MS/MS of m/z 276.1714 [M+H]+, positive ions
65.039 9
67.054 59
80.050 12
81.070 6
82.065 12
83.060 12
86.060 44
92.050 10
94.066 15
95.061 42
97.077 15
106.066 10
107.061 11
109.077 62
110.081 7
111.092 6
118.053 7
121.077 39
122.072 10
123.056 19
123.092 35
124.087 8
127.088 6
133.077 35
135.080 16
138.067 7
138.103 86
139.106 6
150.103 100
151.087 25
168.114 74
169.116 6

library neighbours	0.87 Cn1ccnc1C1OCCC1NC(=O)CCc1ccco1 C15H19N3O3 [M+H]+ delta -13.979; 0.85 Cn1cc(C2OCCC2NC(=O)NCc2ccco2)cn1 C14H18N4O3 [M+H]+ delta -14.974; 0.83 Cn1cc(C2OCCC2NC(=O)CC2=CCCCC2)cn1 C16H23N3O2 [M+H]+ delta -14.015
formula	C15H21N3O2
precursor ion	C15H22N3O2+
fragments	168.114 C8H14N3O+, 150.103 C8H12N3+, 138.103 C7H12N3+, 109.077 C6H9N2+, 67.054 C5H7+
rdbe	7
groups	amide; pyrazole
smiles	Cn1cc(C2OCCC2NC(=O)CC2C=CCC2)cn1
instrument	Bruker timsTOF Pro 2
collision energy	40 eV
ccs	171.3
